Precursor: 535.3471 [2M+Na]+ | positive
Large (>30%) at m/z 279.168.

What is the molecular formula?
C13H24N2O3
Major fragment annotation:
279.168 C13H24N2NaO3+
Which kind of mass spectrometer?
Bruker timsTOF Pro 2
Collision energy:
stepped 20/40/60 eV
CCS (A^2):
220.4
